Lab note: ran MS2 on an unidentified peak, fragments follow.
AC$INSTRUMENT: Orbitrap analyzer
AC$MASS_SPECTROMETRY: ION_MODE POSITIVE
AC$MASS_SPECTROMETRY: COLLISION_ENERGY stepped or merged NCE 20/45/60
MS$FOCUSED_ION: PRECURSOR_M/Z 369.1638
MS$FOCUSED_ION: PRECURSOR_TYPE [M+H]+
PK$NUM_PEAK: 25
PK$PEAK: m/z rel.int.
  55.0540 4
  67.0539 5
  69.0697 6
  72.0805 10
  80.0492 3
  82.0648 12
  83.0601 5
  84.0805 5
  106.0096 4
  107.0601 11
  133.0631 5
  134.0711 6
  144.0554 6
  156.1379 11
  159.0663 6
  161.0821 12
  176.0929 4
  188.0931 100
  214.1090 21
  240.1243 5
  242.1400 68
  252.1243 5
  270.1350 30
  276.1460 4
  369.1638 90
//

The [M+H]+ assignment implies a neutral mass of 369.1638 - 1.0073 = 368.1565 Da.
How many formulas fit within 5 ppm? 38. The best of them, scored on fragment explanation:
C14H24N8S2 0.0 ppm, 92%
C16H19F3N6O -2.0 ppm, 98%
C13H20N8O5 +2.3 ppm, 89%
C16H25ClN6S +4.2 ppm, 92%
m/z 106.0096 fits C16H19F3N6O (as C3H2F2NO+) and rules out C14H24N8S2.
The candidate C16H19F3N6O wins on explained fragment intensity; error -2.0 ppm, RDBE 9.
Working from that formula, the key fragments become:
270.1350 C14H16N5O+, loss of C2H4F3N
242.1400 C13H16N5+, loss of C3H4F3NO
214.1090 C11H12N5+, loss of C5H8F3NO
188.0931 C9H10N5+, loss of C7H10F3NO
82.0648 C5H8N+, loss of C11H12F3N5O
For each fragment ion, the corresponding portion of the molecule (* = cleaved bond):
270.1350 *C(=O)C1CCN(c2ccc(-c3ccnn3C)nn2)CC1
242.1400 *C1CCN(c2ccc(-c3ccnn3C)nn2)CC1
82.0648 *C1CCN(*)CC1
Candidate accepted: Cn1nccc1-c1ccc(N2CCC(C(=O)NCC(F)(F)F)CC2)nn1, C16H19F3N6O.
